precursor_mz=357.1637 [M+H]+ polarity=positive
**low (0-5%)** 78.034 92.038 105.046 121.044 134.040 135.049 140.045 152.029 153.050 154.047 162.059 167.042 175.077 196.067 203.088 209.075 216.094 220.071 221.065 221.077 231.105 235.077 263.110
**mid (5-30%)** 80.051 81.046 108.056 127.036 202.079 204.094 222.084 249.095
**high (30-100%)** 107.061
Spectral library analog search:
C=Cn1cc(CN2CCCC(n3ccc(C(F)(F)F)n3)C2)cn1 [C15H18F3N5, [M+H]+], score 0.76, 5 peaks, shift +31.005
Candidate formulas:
C16H27ClF2O4 (-0.5 ppm), C18H18F2N6 (+0.9 ppm), C16H30ClFO3S (-6.7 ppm); 72 CHNOPSFCl formulas within 10 ppm
Predicted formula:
C18H18F2N6
Major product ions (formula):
249.095 C12H11F2N4+, 222.084 C11H10F2N3+, 127.036 C7H5F2+, 107.061 C6H7N2+, 81.046 C4H5N2+
Contained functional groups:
tertiary amine, benzene ring, pyrazole, aryl fluoride
Proposed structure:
C=Cn1cc(CN2CCn3c(Cc4cccc(F)c4F)nnc3C2)cn1
Instrument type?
Bruker timsTOF Pro 2
Energy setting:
60 eV
CCS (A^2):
185.3
